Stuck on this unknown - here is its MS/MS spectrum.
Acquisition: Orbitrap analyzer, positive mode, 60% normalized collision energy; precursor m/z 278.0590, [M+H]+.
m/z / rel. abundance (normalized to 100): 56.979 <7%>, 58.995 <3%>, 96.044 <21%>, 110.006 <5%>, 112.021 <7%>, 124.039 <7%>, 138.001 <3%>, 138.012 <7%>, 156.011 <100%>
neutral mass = 277.0521
precursor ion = C12H12N3O3S+
fragments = 156.011 C6H6NO2S+, 112.021 C5H6NS+, 110.006 C5H4NS+
formula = C12H11N3O3S
rdbe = 9
groups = carboxylic acid; amide; pyridine; thiazole
smiles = O=C(O)c1csc(CCNC(=O)c2ccccn2)n1
